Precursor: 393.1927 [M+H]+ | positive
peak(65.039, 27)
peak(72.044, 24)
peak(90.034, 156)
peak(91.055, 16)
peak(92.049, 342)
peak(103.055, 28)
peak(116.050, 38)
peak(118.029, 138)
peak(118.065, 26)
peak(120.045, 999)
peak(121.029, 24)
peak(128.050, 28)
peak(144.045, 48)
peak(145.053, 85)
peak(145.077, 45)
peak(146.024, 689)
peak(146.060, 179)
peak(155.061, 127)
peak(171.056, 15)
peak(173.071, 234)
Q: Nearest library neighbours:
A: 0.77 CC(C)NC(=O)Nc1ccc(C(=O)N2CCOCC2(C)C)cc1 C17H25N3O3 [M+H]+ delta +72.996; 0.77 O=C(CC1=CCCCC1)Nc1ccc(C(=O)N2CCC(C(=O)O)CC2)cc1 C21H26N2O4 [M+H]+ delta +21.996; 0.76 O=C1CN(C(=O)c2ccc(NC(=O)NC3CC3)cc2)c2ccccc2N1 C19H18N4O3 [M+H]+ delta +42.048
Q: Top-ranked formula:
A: C22H24N4O3
Q: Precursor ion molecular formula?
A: C22H25N4O3+
Q: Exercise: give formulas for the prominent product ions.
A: 146.024 C8H4NO2+, 120.045 C7H6NO+, 92.049 C6H6N+
Q: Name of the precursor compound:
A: N,N-diethyl-4-[2-(3-methyl-4-oxo-3,4-dihydrophthalazin-1-yl)acetamido]benzamide
Q: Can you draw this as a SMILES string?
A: c1(=O)c2ccccc2c(CC(=O)Nc2ccc(C(=O)N(CC)CC)cc2)nn1C
Q: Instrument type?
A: Bruker timsTOF Pro 2
Q: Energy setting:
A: 60 eV
Q: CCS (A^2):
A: 185.1
